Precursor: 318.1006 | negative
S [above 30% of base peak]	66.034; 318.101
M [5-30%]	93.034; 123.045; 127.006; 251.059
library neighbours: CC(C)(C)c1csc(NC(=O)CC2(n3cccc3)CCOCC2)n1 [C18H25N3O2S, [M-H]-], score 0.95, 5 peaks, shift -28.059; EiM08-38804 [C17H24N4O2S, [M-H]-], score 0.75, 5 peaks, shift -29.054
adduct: [M-H]-
candidate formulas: C10H18F4N3O2P (+1.9 ppm), C16H18ClN3O2 (-2.8 ppm), C8H20Cl2FN7O (-3.7 ppm); 28 CHNOPSFCl formulas within 5 ppm
formula: C16H18ClN3O2
rdbe: 9
smiles: O=C(CC1(n2cccc2)CCOCC1)Nc1ccc(Cl)cn1
instrument: Orbitrap ID-X
collision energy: merged NCE 20/45/60
